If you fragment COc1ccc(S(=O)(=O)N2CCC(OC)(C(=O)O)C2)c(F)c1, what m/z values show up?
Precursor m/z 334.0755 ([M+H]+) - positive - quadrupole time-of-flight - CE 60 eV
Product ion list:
68.0499   10 "C4H6N+"
74.0154   5 "C6H2+"
75.0232   18 "C6H3+"
77.0390   34 "C6H5+"
81.0140   8 "C5H2F+"
82.0218   29 "C5H3F+"
83.0360   28 "C4H5NO+"
85.0459   7 "C5H6F+"
95.0296   75 "C6H4F+"
97.0451   6 "C6H6F+"
98.0605   36 "C5H8NO+"
100.0761   4 "C5H10NO+"
110.0166   100 "C6H3FO+"
113.0400   61 "C6H6FO+"
125.0404   9 "C7H6FO+"
141.0349   99
